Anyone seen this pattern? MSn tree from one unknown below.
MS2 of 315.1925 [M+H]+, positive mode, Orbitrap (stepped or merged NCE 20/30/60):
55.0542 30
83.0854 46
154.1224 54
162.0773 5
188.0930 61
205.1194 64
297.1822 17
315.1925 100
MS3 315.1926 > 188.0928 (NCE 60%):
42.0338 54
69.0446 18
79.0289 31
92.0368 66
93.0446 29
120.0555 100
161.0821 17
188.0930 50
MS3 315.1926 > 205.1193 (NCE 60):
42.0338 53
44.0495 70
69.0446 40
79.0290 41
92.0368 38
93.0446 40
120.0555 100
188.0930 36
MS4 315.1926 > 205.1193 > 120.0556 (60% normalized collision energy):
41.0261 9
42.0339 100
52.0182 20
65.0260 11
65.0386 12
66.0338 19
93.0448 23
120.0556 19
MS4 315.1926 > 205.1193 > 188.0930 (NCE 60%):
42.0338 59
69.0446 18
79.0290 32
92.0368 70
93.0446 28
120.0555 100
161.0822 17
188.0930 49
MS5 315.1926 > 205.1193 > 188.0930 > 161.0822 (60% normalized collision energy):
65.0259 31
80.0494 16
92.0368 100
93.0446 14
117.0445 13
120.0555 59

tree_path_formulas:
C16H23N6O+ -(C7H13NO)-> C9H10N5+
C16H23N6O+ -(C7H10O)-> C9H13N6+ -(C3H7N3)-> C6H6N3+
C16H23N6O+ -(C7H10O)-> C9H13N6+ -(H3N)-> C9H10N5+ -(CHN)-> C8H9N4+
- Formula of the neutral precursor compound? C16H22N6O
- SMILES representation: O=C(NCCNc1ccc(-n2cccn2)nn1)C1CCCCC1
